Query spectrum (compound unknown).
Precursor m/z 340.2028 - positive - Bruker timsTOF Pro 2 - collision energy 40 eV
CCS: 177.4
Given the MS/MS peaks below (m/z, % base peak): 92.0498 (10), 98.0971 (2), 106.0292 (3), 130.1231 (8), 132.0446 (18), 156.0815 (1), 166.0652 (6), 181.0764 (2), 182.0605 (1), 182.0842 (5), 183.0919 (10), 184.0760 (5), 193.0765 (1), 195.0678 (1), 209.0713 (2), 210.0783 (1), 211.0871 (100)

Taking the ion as [M+H]+, the neutral mass is 340.2028 - 1.0073 = 339.1955 Da.
Against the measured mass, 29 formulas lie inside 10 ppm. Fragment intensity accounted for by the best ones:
C11H27FN7O2P +2.2 ppm, 75%
C20H25N3O2 +2.5 ppm, 97%
C10H23F2N9O2 +3.7 ppm, 77%
C15H26ClN7 +5.0 ppm, 68%
The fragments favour C20H25N3O2 (+2.5 ppm; RDBE 10).
Proposed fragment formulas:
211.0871 C13H11N2O+, loss of C7H15NO
184.0760 C12H10NO+, loss of C8H16N2O
183.0919 C12H11N2+, loss of C8H15NO2
182.0842 C12H10N2+, loss of C8H16NO2
166.0652 C12H8N+, loss of C8H18N2O2
132.0446 C8H6NO+, loss of C12H20N2O
130.1231 C7H16NO+, loss of C13H10N2O
92.0498 C6H6N+, loss of C14H20N2O2
Assign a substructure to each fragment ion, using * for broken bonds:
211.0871 *C(=O)c1ccccc1NCc1cccnc1
184.0760 *c1ccccc1C(=O)N1CCCC(*)C1
183.0919 *c1ccccc1NCc1cccnc1
182.0842 *c1ccccc1NCc1cccnc1
Everything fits COCC1CCCN(C(=O)c2ccccc2NCc2cccnc2)C1, a C20H25N3O2 molecule.
